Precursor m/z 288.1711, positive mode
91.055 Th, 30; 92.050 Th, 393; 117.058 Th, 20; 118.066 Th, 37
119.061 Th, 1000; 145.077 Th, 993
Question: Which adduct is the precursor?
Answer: [M+H]+
Question: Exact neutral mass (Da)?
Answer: 287.1634
Question: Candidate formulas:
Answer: C8H23ClFN7O (+0.6 ppm), C16H21N3O2 (+1.6 ppm), C11H24F3N3S (-1.7 ppm), C10H23F2N3O4 (-6.4 ppm), C9H18FN9O (+6.9 ppm); 13 CHNOPSFCl formulas within 10 ppm
Question: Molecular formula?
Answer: C16H21N3O2
Question: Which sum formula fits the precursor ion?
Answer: C16H22N3O2+
Question: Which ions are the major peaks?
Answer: 145.077 C9H9N2+; 119.061 C7H7N2+; 92.050 C6H6N+
Question: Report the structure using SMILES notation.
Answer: c1ccc(C)c2nc(CNC(=O)C3CCCOC3C)cn12
Question: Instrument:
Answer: Bruker timsTOF Pro 2
Question: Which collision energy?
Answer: 60 eV
Question: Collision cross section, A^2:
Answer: 168.4
